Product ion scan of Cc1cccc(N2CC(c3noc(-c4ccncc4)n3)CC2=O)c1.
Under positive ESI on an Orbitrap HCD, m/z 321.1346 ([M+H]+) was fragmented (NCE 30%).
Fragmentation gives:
78.0337, 45 | 106.0285, 612 | 123.0550, 107 | 146.0965, 41 | 148.0503, 999 | 163.0388, 76 | 171.0915, 50 | 174.0913, 381 | 175.0866, 53 | 199.0866, 70 | 213.0659, 40 | 215.1055, 76 | 261.1136, 258 | 279.1244, 482 | 293.1407, 51 | 321.1348, 593.
